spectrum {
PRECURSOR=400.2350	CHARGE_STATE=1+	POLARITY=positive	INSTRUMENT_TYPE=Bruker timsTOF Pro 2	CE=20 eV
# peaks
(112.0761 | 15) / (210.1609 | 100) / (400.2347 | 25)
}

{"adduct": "[M+H]+", "neutral_mass": "399.2270", "formula": "C21H29N5O3", "precursor_ion": "C21H30N5O3+", "smiles": "c1(-c2noc(CN3CCN(C(=O)N4CCCCC4)CC3)n2)ccc(C)c(OC)c1"}
